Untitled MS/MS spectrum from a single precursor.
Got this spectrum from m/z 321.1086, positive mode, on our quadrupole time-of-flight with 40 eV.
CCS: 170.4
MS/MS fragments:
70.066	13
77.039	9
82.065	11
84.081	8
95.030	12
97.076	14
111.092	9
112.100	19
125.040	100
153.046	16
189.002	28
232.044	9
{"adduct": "[M+H]+", "formula": "C13H18F2N2O3S", "smiles": "COc1cc(S(=O)(=O)N2CCNCC(C)(F)C2)ccc1F"}
